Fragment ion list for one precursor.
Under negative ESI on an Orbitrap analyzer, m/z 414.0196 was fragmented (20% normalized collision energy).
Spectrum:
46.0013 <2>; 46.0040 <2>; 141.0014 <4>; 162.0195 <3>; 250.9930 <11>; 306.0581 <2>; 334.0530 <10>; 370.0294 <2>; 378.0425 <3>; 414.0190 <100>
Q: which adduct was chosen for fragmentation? [M-H]-. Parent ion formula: C20H13ClNO5S-. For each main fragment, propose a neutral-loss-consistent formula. 334.0530 C19H12NO3S-; 250.9930 C12H8ClO2S-; 141.0014 C6H5O2S-. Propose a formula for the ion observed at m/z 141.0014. C6H5O2S-. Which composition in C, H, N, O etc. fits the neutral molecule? C20H14ClNO5S. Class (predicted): Benzene and substituted derivatives / Anilides. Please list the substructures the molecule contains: carboxylic acid; amide; benzene ring; aryl chloride. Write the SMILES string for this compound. O=C(Nc1ccccc1C(=O)O)c1cc(S(=O)(=O)c2ccccc2)ccc1Cl.
